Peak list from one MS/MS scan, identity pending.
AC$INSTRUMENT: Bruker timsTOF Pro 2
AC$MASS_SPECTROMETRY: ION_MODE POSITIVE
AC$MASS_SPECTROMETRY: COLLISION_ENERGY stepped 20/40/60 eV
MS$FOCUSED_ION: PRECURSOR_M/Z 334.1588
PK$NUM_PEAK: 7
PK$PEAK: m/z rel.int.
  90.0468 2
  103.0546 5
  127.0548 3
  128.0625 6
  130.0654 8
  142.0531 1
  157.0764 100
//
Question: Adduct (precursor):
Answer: [M+H]+
Question: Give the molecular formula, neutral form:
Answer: C17H23N3O2S
Question: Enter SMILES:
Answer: CC(C(=O)NC(C)(C)C)S(=O)Cc1ccc(-n2cccn2)cc1
